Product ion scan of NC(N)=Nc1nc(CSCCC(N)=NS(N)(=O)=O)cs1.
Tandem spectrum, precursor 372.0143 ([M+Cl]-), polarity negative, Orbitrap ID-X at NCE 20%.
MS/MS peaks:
intense (30-100%) at m/z 148.0184 [C3H6N3O2S-],336.0365 [C8H14N7O2S3-].
moderate (5-30%) at m/z 77.9653 [NO2S-],94.9919,187.0115 [C5H7N4S2-],240.0378 [C8H10N5S2-].
faint (0-5%) at m/z 113.9419,293.0406.
